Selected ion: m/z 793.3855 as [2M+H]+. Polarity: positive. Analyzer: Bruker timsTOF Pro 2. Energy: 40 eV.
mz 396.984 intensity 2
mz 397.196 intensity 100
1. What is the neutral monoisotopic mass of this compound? 396.1885
2. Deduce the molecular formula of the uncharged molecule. C18H23F3N6O
